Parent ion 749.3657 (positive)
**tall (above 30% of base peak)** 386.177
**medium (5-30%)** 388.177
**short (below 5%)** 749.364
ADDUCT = [2M+Na]+
NEUTRAL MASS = 363.1868
FORMULA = C20H29NO3S
FRAGMENTS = 386.177 C20H29NNaO3S+
INSTRUMENT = Bruker timsTOF Pro 2
COLLISION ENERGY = 20 eV
CCS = 278.6
